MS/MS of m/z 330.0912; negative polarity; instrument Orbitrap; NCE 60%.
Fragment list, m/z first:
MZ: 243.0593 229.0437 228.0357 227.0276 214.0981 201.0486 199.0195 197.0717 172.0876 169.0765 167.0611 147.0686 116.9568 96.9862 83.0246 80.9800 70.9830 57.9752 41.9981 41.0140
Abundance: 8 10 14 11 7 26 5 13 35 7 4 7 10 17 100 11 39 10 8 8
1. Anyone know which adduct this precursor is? [M-H]-
2. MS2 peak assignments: 229.0437 C12H9N2OS-; 228.0357 C12H8N2OS-; 227.0276 C12H7N2OS-; 201.0486 C11H9N2S-; 96.9862 C3HN2S-
3. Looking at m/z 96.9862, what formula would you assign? C3HN2S-
4. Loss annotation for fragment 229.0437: C4H7NO2
5. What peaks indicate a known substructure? 41.9981 = cyanate
6. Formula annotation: C16H17N3O3S
7. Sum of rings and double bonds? 10
8. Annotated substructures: amide; methoxy; benzene ring; thiazole
9. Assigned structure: c1(NC(C)=O)nc(C(=O)N2CCCc3cccc(OC)c32)cs1
